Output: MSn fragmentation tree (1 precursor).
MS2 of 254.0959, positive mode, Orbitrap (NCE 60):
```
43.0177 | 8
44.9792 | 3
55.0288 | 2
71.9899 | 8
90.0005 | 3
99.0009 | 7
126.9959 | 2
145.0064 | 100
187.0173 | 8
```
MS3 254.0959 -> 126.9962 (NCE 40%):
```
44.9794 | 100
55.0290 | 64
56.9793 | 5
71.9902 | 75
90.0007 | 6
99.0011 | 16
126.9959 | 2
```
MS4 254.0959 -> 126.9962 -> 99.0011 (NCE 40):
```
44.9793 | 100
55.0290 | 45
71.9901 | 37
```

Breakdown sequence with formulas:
C11H16N3O2S+ -(C7H13NO)-> C4H3N2OS+ -(CO)-> C3H3N2S+
Question: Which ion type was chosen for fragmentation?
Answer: [M+H]+
Question: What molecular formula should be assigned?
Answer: C11H15N3O2S
Question: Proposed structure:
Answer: CC(=O)Nc1nc(C(=O)N2CCCCC2)cs1
